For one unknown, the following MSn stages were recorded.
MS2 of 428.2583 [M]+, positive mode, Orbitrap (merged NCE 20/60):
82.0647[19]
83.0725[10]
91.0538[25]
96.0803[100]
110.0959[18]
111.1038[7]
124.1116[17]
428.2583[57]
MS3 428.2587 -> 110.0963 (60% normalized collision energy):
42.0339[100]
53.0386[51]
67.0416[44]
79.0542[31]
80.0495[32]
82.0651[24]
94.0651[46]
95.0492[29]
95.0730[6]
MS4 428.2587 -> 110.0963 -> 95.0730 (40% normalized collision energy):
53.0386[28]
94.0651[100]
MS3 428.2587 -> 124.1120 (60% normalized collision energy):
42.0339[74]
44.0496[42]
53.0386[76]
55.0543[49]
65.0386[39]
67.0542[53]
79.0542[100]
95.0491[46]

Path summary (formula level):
C29H34NO2+ -(C22H22O2)-> C7H12N+ -(CH3)-> C6H9N+
C29H34NO2+ -(C21H20O2)-> C8H14N+
Formula: C29H34NO2+
Name: Umeclidinium
Smiles: OC(c1ccccc1)(c1ccccc1)C12CC[N+](CCOCc3ccccc3)(CC1)CC2
